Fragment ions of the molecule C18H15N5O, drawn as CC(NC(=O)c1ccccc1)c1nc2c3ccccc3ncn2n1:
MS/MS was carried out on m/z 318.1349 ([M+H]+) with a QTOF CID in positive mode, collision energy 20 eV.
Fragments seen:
Abundant: [105.0341 197.0828 318.1356]
Less abundant: [122.0608]
Low abundance: [77.0396]
Collision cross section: 175.3
